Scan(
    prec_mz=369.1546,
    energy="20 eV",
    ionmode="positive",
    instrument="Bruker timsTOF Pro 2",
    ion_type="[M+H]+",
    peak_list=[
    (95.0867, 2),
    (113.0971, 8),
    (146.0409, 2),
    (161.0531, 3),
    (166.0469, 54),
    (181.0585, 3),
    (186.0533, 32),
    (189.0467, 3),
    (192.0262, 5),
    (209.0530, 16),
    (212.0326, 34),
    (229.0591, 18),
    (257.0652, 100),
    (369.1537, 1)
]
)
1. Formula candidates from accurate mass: C20H21FN4S (+0.6 ppm), C17H19F3N4O2 (+3.6 ppm), C20H26F2S2 (+7.9 ppm), C9H18F6N8O (-9.4 ppm); 87 CHNOPSFCl formulas within 10 ppm
2. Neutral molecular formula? C17H19F3N4O2
3. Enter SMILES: CCC1(NC(=O)c2cn(-c3ccccc3C(F)(F)F)nn2)CCOCC1
